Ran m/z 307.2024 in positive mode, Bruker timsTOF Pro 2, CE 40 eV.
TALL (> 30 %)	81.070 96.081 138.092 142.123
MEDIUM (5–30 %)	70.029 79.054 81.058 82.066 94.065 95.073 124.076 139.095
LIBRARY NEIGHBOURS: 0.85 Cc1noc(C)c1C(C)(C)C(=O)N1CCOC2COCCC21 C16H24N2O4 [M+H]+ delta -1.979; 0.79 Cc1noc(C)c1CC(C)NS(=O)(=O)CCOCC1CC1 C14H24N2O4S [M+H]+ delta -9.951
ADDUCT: [M+H]+
CANDIDATE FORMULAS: C10H26N8OS (+0.3 ppm), C17H26N2O3 (+2.6 ppm), C17H26F4 (-6.3 ppm); 14 CHNOPSFCl formulas within 10 ppm
FORMULA: C17H26N2O3
SMILES: CCC(C(=O)N1CCOC2CCCCC21)c1c(C)noc1C
